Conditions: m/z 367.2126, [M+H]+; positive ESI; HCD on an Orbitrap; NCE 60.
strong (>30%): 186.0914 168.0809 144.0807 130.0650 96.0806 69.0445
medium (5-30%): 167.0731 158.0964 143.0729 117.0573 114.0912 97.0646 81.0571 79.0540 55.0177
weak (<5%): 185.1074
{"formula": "C21H26N4O2", "smiles": "O=C(CCCc1c[nH]c2ccccc12)NC1CC(Cn2ccnc2)CC1O"}
